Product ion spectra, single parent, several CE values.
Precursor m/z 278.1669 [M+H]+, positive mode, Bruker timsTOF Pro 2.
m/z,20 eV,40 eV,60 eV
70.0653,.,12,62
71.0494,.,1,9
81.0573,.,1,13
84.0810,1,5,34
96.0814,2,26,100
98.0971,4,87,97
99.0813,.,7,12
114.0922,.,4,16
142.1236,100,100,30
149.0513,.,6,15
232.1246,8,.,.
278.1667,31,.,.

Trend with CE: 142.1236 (C8H16NO+) dominant early, 96.0814 (C6H10N+) dominant late.
Annotated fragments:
149.0513 C8H6FN2+, 142.1236 C8H16NO+, 114.0922 C6H12NO+, 99.0813 C6H11O+, 98.0971 C6H12N+, 96.0814 C6H10N+, 84.0810 C5H10N+, 81.0573 C5H7N+
Molecular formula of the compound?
C15H20FN3O
Propose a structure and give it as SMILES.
CCOC1CCCN(Cc2nc3c(F)cccc3[nH]2)C1
Proper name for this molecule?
2-[(3-ethoxypiperidin-1-yl)methyl]-4-fluoro-1H-1,3-benzodiazole
